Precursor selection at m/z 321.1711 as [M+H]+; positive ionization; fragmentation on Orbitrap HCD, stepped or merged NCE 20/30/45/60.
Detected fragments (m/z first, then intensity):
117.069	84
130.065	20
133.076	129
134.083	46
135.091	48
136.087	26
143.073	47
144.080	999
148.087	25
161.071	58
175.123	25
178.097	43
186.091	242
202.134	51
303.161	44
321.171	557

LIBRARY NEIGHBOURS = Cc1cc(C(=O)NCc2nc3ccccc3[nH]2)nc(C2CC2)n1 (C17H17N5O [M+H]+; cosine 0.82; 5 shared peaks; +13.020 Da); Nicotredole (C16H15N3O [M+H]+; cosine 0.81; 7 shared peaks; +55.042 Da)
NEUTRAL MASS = 320.1637
FORMULA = C19H20N4O
SMILES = O=C(NCCc1c[nH]c2ccccc12)c1ncnc2c1CCCC2
